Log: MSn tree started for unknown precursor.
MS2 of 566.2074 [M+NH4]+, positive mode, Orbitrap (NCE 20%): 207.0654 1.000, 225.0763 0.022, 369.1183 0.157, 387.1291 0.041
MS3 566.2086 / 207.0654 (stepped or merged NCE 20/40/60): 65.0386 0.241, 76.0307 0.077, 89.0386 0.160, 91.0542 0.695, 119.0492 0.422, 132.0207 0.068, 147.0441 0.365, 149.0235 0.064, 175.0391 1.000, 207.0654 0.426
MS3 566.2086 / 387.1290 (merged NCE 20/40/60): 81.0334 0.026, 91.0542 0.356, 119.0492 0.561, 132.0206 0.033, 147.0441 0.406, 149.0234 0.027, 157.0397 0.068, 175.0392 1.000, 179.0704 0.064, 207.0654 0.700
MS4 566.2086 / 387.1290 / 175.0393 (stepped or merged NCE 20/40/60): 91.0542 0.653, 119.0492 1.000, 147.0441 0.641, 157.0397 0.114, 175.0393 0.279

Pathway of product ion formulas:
C23H36NO15+, minus C12H25NO11 gives C11H11O4+
C23H36NO15+, minus C6H13NO5 gives C17H23O10+, minus C7H16O7 gives C10H7O3+
1. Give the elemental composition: C23H32O15
2. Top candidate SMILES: COc1cc(C=CC(=O)OCC2OC(OC3(CO)OC(CO)C(O)C3O)C(O)C(O)C2O)cc(OC)c1O
3. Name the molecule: Sibiricose A1
